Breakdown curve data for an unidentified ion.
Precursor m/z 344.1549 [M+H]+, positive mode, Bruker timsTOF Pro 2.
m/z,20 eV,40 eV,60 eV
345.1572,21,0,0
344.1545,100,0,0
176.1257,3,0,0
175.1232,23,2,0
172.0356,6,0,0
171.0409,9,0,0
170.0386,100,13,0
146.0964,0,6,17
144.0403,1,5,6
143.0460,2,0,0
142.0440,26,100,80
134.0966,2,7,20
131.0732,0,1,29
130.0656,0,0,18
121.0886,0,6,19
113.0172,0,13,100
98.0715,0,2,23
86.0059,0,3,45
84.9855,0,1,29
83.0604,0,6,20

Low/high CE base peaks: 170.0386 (C6H8N3OS+) / 113.0172 (C4H5N2S+).
{"fragments": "175.1232 C11H15N2+; 170.0386 C6H8N3OS+; 146.0964 C10H12N+; 142.0440 C5H8N3S+; 134.0966 C9H12N+; 131.0732 C9H9N+; 130.0656 C9H8N+; 121.0886 C8H11N+", "formula": "C17H21N5OS", "smiles": "CCc1nnc(SCC(=O)N(CCC#N)c2ccc(C)c(C)c2)[nH]1"}
